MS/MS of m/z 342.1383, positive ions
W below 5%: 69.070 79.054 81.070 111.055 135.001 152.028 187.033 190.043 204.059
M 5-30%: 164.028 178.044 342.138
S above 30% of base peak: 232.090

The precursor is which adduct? [M+H]+. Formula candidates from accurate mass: C17H19N5OS (0.0 ppm), C17H25ClNO2P (-0.4 ppm), C13H24FNO6S (+0.5 ppm), C12H19F4N5S (+3.8 ppm), C19H20ClN3O (+4.5 ppm); 27 CHNOPSFCl formulas within 5 ppm. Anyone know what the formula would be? C17H19N5OS. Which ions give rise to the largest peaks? 232.090 C12H14N3S+; 178.044 C8H8N3S+; 164.028 C7H6N3S+; 152.028 C6H6N3S+; 81.070 C6H9+. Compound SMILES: Cc1ccc(OCC2CCN(c3ncnc4sccc34)CC2)nn1. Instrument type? Orbitrap ID-X. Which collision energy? merged NCE 15/20/60.
